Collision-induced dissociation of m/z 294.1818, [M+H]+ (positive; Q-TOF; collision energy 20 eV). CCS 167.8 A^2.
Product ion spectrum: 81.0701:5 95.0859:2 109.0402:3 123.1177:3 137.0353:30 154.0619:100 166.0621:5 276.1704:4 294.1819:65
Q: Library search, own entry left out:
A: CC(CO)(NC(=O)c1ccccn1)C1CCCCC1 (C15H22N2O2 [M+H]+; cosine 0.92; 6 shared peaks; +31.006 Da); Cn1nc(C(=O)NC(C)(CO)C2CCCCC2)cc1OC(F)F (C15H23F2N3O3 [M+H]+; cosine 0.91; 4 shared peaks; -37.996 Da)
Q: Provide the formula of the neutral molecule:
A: C15H23N3O3
Q: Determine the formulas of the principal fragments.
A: 276.1704 C15H22N3O2+; 166.0621 C7H8N3O2+; 154.0619 C6H8N3O2+; 137.0353 C6H5N2O2+; 81.0701 C6H9+
Q: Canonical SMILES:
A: COc1cnc(C(=O)NCC2(C(C)CCO)CCC2)nc1
